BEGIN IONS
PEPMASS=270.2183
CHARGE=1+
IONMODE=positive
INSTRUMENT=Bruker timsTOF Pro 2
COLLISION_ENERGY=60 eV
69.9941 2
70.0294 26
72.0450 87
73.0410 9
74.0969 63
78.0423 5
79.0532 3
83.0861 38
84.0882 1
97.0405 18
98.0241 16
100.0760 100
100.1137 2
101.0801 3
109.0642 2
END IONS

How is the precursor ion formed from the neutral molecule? [M+H]+. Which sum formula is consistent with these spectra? C14H27N3O2. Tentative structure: CCN(CC)C(=O)NCCC(=O)NC1CCCCC1.
